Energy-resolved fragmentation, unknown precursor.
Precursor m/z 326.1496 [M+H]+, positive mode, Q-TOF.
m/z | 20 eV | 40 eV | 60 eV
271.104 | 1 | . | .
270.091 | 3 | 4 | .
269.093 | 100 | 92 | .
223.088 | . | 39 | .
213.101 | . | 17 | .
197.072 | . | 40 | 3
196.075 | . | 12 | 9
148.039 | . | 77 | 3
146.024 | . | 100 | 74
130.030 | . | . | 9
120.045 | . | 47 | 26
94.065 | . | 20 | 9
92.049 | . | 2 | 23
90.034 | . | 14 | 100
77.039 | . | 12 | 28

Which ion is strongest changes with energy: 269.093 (C15H13N2O3+) at the low end, 90.034 (C6H4N+) at the high end.
Assigned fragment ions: 269.093 C15H13N2O3+, 223.088 C14H11N2O+, 213.101 C13H13N2O+, 197.072 C12H9N2O+, 148.039 C8H6NO2+, 146.024 C8H4NO2+, 120.045 C7H6NO+, 94.065 C6H8N+. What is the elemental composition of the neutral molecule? C18H19N3O3. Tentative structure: C1CC1NC(=O)c1ccccc1NC(=O)c1noc2c1CCCC2.
